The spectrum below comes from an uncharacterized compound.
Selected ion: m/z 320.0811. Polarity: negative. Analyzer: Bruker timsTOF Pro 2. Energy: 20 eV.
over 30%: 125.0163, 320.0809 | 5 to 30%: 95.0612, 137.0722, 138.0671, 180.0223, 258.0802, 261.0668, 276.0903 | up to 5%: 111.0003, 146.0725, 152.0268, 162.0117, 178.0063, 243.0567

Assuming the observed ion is [M-H]-, M is 320.0811 + 1.0073 = 321.0884 Da.
Of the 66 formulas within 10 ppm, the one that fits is C15H16ClN3O3 (+1.1 ppm, RDBE 9).
Peak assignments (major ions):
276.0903 C14H15ClN3O-, loss of carbon dioxide (CO2)
258.0802 C14H13ClN3-, loss of CH2O3
180.0223 C9H7ClNO-, loss of C6H8N2O2
178.0063 C9H5ClNO-, loss of C6H10N2O2
146.0725 C8H8N3-, loss of C7H7ClO3
138.0671 C6H8N3O-, loss of C9H7ClO2
137.0722 C7H9N2O-, loss of C8H6ClNO2
125.0163 C7H6Cl-, loss of C8H9N3O3
95.0612 C5H7N2-, loss of C10H8ClNO3
These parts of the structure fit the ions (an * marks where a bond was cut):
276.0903 *CN(Cc1ccc(Cl)cc1)C(=O)c1cc(C)n(C)n1
138.0671 *N(*)C(=O)c1cc(C)n(C)n1
125.0163 *Cc1ccc(Cl)cc1
95.0612 *c1cc(C)n(C)n1
Everything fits Cc1cc(C(=O)N(CC(=O)O)Cc2ccc(Cl)cc2)nn1C, a C15H16ClN3O3 molecule.
